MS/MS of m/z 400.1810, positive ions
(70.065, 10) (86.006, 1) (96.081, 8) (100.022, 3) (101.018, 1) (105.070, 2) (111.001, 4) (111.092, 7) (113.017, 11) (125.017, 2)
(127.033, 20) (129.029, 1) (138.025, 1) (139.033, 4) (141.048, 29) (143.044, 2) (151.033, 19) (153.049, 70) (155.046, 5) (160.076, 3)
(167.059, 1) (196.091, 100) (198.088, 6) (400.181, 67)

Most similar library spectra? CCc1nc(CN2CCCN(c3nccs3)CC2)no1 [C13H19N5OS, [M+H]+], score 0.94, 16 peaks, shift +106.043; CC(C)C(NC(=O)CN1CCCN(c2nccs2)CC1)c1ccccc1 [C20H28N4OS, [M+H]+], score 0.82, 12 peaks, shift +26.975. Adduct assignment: [M+H]+. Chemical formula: C20H25N5O2S. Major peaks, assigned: 196.091 C9H14N3S+, 153.049 C7H9N2S+, 151.033 C7H7N2S+, 141.048 C6H9N2S+, 127.033 C5H7N2S+. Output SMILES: Cc1cc(C)cc(OCc2noc(CN3CCCN(c4nccs4)CC3)n2)c1. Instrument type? Bruker timsTOF Pro 2. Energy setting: 20/40/60 eV combined. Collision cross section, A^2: 187.7.
